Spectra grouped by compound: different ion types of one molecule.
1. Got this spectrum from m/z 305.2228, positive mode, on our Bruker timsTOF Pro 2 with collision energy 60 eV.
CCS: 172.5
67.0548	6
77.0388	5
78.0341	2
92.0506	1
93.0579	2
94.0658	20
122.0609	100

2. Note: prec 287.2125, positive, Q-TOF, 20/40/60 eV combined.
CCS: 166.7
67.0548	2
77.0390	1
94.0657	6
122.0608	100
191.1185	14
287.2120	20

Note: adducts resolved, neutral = 304.2155 from 305.2228 as [M+H]+, 304.2158 from 287.2125 as [M+H-H2O]+.
Predicted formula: C18H28N2O2
Determine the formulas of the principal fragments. from the [M+H]+ precursor, 122.0609 C7H8NO+; 94.0658 C6H8N+; 77.0388 C6H5+; 67.0548 C5H7+
Suggested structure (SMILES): Cc1ccc(C(=O)N2CCCC2C2CCCCC2(C)O)n1C
